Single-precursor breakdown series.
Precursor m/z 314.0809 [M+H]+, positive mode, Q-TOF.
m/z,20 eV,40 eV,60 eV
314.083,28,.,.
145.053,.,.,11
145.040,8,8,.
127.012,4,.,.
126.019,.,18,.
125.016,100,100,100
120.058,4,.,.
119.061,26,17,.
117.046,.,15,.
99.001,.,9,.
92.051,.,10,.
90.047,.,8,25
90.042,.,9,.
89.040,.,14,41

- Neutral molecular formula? C15H12ClN5O
- Which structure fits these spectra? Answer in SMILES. O=C(NCc1ccc(Cl)cc1)c1cccc(-n2cnnn2)c1
- Compound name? N-[(4-chlorophenyl)methyl]-3-(1H-1,2,3,4-tetrazol-1-yl)benzamide
